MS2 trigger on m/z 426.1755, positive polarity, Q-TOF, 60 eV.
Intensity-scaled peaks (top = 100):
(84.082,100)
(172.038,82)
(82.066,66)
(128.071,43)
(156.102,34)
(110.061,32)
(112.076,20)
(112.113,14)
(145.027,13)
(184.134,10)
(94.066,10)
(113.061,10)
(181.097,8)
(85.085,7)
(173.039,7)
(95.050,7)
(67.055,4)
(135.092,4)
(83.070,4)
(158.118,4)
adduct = [M+H]+
diagnostic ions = 84.082 = tetrahydropyridinium (piperidine type)
formula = C19H22F3N5O3
groups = ester; amide; benzene ring; piperidine; trifluoromethyl
smiles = CCOC(=O)C1CCN(C(=O)C(C)n2nnc(-c3cccc(C(F)(F)F)c3)n2)CC1
